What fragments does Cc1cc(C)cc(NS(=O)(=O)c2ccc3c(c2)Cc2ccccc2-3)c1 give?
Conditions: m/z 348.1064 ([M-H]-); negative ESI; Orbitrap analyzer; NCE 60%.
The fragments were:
# peak_mz;Rel. Int.
119.0735;42
120.0813;93
146.0606;7
179.0733;11
181.0654;16
282.1288;20
283.1365;13
284.1444;100
